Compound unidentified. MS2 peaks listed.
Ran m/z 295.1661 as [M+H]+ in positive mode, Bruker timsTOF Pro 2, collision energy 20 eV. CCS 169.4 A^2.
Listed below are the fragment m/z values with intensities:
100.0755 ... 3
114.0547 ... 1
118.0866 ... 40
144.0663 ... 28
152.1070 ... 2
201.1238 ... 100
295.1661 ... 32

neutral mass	294.1580
precursor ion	C15H23N2O4+
fragments	201.1238 C9H17N2O3+, 144.0663 C6H10NO3+, 118.0866 C5H12NO2+, 100.0755 C5H10NO+
formula	C15H22N2O4
groups	alcohol; urea; benzene ring; morpholine
smiles	CC(CNC(=O)N1CCOC(CO)C1)Oc1ccccc1
